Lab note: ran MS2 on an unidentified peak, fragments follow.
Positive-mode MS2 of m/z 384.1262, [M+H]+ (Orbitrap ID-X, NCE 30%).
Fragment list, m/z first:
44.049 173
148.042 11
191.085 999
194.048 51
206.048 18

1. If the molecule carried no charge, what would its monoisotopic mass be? 383.1183
2. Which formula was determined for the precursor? C16H23ClN5O2S+
3. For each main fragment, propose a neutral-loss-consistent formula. 194.048 C9H9ClN3+; 191.085 C7H15N2O2S+; 44.049 C2H6N+
4. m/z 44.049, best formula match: C2H6N+
5. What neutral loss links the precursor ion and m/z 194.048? C7H14N2O2S
6. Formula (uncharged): C16H22ClN5O2S
7. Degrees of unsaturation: 8
8. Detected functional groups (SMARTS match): tertiary amine; sulfonamide; benzene ring; piperidine; aryl chloride
9. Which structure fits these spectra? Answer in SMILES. CNS(=O)(=O)C1CCN(Cc2nnc(-c3ccc(Cl)cc3)n2C)CC1
